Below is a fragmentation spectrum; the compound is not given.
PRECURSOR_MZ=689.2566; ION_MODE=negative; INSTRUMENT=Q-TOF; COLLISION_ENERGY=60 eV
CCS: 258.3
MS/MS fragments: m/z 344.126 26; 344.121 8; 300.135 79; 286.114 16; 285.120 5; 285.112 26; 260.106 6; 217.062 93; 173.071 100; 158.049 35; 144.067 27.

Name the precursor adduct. [2M-H]-. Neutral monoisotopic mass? 345.1325. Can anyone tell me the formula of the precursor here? C34H37N6O10-. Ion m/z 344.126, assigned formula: C17H18N3O5-. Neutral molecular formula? C17H19N3O5. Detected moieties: carboxylic acid; amide; methoxy; benzene ring; morpholine; pyrazole. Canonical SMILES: COc1ccc(-c2n[nH]cc2C(=O)N2CCOC(CC(=O)O)C2)cc1.
